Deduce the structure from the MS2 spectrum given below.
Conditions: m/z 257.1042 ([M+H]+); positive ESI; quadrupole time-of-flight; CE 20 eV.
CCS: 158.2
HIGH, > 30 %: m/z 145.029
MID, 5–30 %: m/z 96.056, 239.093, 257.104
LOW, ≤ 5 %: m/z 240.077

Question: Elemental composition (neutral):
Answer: C13H12N4O2
Question: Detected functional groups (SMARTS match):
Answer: amide, benzene ring, furan
Question: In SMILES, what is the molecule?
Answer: Cn1cnc(CNC(=O)c2coc3ccccc23)n1
